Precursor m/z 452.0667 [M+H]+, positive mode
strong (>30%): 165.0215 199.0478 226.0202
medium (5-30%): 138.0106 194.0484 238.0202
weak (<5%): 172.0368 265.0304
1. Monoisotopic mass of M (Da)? 451.0594
2. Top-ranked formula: C18H13ClF3N7S
3. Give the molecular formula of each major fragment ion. 238.0202 C10H9ClN3S+, 226.0202 C9H9ClN3S+, 194.0484 C9H9ClN3+
4. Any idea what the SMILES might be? Cn1c(SCc2nnnn2-c2ccc(C(F)(F)F)cc2)nnc1-c1ccccc1Cl
5. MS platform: Orbitrap ID-X
6. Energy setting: NCE 30
